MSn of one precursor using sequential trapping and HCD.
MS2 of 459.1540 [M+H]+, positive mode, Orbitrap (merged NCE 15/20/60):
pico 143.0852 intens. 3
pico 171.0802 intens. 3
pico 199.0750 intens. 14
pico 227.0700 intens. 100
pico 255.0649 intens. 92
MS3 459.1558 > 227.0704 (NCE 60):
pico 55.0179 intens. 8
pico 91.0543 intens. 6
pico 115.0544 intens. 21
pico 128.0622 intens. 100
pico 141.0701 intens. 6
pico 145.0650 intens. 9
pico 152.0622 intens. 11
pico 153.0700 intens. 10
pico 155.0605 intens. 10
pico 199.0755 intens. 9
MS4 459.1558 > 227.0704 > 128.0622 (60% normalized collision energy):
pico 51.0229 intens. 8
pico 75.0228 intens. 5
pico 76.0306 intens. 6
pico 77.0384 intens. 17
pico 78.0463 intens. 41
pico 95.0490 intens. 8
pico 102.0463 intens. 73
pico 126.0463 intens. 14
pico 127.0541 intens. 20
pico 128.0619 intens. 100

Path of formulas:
C26H23N2O6+ -(C12H12N2O3)-> C14H11O3+ -(C4H3O3)-> C10H8+
{"formula": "C26H22N2O6", "smiles": "Cc1coc2cc3oc(=O)c(CC(=O)NC(Cc4c[nH]c5ccccc45)C(=O)O)c(C)c3cc12", "name": "EiM07-29544"}
